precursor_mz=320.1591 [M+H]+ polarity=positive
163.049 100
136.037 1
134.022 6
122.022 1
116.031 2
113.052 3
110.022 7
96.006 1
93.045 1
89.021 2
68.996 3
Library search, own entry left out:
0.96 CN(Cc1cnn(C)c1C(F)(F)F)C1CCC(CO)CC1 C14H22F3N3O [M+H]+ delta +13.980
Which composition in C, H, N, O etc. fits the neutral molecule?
C14H20F3N3O2
Assign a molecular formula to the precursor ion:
C14H21F3N3O2+
Proposed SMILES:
Cn1ncc(CN2CCC(CCC(=O)O)CC2)c1C(F)(F)F
Instrument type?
Bruker timsTOF Pro 2
Energy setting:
60 eV
